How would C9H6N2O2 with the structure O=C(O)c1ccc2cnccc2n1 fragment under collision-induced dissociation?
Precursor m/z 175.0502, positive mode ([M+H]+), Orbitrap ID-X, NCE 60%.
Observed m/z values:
51.0227 12
75.0226 7
77.0382 9
78.0335 24
92.0491 5
95.0488 17
96.0440 100
102.0335 23
104.0491 71
105.0443 5
120.0440 10
121.0393 13
129.0443 65 C8H5N2+
131.0600 93 C8H7N2+
147.0549 32 C8H7N2O+
